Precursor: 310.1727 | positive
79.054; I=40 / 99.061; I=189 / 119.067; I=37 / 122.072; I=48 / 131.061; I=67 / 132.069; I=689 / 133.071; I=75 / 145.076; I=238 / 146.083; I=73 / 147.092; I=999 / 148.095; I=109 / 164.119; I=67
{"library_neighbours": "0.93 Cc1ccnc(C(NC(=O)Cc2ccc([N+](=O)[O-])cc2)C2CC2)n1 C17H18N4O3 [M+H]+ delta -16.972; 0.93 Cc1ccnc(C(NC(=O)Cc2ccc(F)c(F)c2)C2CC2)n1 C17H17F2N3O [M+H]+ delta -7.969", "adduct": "[M+H]+", "candidate_formulas": "C16H21F2N3O (+0.5 ppm), C14H26F2NO2P (-4.8 ppm), C16H24FN3S (-6.7 ppm), C15H29Cl2NO (+9.1 ppm); 19 CHNOPSFCl formulas within 10 ppm", "formula": "C16H21F2N3O", "precursor_ion": "C16H22F2N3O+", "fragments": "147.092 C9H11N2+; 145.076 C9H9N2+; 132.069 C8H8N2+; 131.061 C8H7N2+; 122.072 C6H8N3+; 119.067 C6H9F2+; 99.061 C6H8F+; 79.054 C6H7+", "rdbe": "7", "smiles": "Cc1ccnc(C(NC(=O)C2CCC(F)(F)CC2)C2CC2)n1", "instrument": "Bruker timsTOF Pro 2", "collision_energy": "40 eV", "ccs": "174.5"}
